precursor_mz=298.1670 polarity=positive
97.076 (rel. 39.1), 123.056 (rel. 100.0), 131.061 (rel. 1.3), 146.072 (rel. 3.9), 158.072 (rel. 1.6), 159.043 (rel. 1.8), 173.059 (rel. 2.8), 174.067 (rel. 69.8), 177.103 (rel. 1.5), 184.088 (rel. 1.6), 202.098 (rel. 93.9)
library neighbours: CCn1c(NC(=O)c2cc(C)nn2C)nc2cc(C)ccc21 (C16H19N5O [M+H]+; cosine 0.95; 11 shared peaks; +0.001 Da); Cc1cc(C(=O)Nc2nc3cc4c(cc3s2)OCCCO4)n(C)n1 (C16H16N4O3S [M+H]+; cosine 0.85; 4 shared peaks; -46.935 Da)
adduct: [M+H-H2O]+
formula: C16H21N5O2
precursor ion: C16H20N5O+
smiles: n1ccn(CC)c1C1OCCC1NC(=O)c1cc(C)nc(C)n1
name: N-[(2S,3S)-2-(1-ethyl-1H-imidazol-2-yl)oxolan-3-yl]-2,6-dimethylpyrimidine-4-carboxamide
instrument: Bruker timsTOF Pro 2
collision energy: 40 eV
ccs: 174.9
